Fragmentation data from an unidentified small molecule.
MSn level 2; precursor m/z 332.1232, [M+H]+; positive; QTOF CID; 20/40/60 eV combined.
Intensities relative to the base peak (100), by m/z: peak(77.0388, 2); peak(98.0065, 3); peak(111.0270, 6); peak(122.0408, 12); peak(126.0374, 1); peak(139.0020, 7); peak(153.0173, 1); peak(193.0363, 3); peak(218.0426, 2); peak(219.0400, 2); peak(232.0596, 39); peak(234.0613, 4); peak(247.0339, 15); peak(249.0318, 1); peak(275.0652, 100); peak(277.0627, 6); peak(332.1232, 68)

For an [M+H]+ ion, the uncharged species has mass 332.1232 - 1.0073 = 331.1159 Da.
10 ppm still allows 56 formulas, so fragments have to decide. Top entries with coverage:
C17H18FN3OS +1.4 ppm, 96%
C16H17N3O5 -2.7 ppm, 90%
C12H13F4N7 -2.8 ppm, 90%
C14H16F3N3O3 +4.7 ppm, 95%
C10H15F2N9S +6.1 ppm, 95%
Top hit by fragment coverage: C17H18FN3OS [+1.4 ppm, RDBE 10]
MS2 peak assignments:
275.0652 C14H12FN2OS+, loss of C3H7N
247.0339 C12H8FN2OS+, loss of C5H11N
234.0613 C12H11FN2S+, loss of C5H8NO
232.0596 C13H11FNS+, loss of C4H8N2O
193.0363 C10H8FNS+, loss of C7H11N2O
What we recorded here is N-[2-(4-fluorophenyl)-4,5,6,7-tetrahydro-1,3-benzothiazol-7-yl]azetidine-1-carboxamide, with formula C17H18FN3OS and SMILES c1(-c2nc3c(s2)C(NC(=O)N2CCC2)CCC3)ccc(F)cc1.
